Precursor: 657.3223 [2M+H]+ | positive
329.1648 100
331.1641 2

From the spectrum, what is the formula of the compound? C14H24N4O3S
Which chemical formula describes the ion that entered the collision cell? C28H49N8O6S2+
Structure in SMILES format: CC(C)Cc1cc(C(=O)N2CCCC(CS(N)(=O)=O)C2)[nH]n1
MS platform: Bruker timsTOF Pro 2
Collision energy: 40 eV
Collision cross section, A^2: 252.5
